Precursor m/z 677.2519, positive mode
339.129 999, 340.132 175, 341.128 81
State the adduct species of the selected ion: [2M+H]+. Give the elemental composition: C15H19FN4O2S. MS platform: Bruker timsTOF Pro 2. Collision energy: 20 eV. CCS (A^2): 244.7.
